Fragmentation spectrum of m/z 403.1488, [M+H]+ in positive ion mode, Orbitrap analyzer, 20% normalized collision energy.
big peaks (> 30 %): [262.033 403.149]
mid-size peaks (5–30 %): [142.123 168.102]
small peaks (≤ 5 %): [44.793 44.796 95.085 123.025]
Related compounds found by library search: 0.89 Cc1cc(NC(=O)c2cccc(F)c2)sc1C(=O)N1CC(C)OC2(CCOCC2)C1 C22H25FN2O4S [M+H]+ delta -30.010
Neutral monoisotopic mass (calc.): 402.1413
What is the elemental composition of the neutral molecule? C21H23FN2O3S
Please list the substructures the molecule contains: amide, benzene ring, thiophene, aryl fluoride
Annotation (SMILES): Cc1cc(NC(=O)c2cccc(F)c2)sc1C(=O)N1CC(C2CCOCC2)C1
